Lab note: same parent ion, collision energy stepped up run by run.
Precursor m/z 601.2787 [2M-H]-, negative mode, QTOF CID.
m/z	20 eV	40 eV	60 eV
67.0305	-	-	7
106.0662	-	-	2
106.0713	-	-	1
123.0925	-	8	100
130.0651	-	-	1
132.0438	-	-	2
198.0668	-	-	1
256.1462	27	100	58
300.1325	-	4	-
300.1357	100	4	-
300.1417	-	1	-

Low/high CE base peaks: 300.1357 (C16H18N3O3-) / 123.0925 (C7H11N2-).
What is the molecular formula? C16H19N3O3
Output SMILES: CC(C)Cn1cc(C(=O)Nc2ccccc2CC(=O)O)cn1
